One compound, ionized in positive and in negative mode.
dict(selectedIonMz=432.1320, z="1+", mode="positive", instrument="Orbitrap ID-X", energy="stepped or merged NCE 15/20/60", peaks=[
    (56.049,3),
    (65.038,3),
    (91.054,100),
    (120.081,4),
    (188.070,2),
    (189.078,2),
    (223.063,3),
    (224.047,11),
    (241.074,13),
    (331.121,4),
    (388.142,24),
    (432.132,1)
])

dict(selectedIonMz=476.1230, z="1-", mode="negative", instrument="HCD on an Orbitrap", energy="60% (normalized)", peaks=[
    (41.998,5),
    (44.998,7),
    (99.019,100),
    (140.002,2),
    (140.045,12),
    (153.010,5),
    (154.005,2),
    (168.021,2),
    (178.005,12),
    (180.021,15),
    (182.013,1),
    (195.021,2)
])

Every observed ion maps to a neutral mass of 431.1247 from 432.1320 as [M+H]+; 431.1248 from 476.1230 as [M+HCOO]-.
Which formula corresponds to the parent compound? C21H22ClN3O5. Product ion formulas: from the [M+HCOO]- precursor, 44.998 CHO2-, 41.998 CNO-. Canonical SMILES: c1ccccc1COC(=O)NCC(=O)NCCN1Cc2cc(Cl)ccc2OCC1=O.
